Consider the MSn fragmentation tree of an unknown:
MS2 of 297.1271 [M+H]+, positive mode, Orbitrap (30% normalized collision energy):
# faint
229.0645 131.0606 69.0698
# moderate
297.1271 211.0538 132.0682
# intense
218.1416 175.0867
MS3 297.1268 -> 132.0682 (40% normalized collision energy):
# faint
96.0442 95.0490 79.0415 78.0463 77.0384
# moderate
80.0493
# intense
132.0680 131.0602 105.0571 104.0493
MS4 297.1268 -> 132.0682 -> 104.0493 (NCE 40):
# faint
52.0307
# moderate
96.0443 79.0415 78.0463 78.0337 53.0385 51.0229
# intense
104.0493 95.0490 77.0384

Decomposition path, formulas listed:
C14H21N2O3S+ -(C6H13O3S)-> C8H8N2+ -(CH2N)-> C7H6N+
Write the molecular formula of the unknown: C14H20N2O3S. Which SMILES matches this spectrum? Cc1cccc(C2=NC(C(C)C)CO2)c1NS(C)(=O)=O.
